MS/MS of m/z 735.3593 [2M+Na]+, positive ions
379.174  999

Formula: C19H24N4O3
Precursor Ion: C38H48N8NaO6+
Fragments: 379.174 C19H24N4NaO3+
Instrument: Bruker timsTOF Pro 2
Collision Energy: 20 eV
Ccs: 259.4
